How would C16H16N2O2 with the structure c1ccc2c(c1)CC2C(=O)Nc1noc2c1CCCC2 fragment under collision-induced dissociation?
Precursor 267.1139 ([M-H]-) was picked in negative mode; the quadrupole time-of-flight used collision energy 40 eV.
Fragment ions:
[83.0507,3]
[108.0334,11]
[131.0498,6]
[135.0553,11]
[135.0681,2]
[136.0634,100]
[137.0724,4]
[182.0463,2]
[183.0546,4]
[195.0539,3]
Ion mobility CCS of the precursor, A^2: 172.3
